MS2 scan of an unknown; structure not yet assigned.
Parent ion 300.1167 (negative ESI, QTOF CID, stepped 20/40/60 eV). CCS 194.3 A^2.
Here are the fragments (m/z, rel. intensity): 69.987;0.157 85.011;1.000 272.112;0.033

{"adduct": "[M-H]-", "formula": "C16H19N3OS", "smiles": "CCc1nnsc1C(=O)NCC1CCCc2ccccc21"}
